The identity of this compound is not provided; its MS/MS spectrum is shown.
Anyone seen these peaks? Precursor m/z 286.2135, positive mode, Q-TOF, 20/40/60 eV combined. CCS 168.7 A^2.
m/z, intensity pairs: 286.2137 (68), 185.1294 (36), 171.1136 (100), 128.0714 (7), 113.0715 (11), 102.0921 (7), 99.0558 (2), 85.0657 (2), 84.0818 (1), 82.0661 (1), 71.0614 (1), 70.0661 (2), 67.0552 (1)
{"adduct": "[M+H]+", "formula": "C14H27N3O3", "groups": "alcohol; tertiary amine; urea; morpholine; pyrrolidine", "smiles": "CC1(C)COCCN1CCNC(=O)N1CCC(CO)C1", "name": "N-[2-(3,3-dimethylmorpholin-4-yl)ethyl]-3-(hydroxymethyl)pyrrolidine-1-carboxamide"}
